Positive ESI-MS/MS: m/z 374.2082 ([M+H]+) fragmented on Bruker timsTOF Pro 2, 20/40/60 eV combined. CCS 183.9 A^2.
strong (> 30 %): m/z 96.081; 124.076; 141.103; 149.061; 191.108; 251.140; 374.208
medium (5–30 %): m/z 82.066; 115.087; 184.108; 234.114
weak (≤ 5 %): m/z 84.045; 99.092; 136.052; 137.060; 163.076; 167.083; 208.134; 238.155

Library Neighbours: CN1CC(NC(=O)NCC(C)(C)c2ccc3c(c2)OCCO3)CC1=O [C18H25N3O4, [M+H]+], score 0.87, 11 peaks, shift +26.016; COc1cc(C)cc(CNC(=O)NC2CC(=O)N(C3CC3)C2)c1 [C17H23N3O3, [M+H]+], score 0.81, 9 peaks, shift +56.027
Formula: C20H27N3O4
Groups: lactam; urea; benzene ring
Smiles: C1CC1N1CC(NC(=O)NCC(C)(C)c2ccc3c(c2)OCCO3)CC1=O
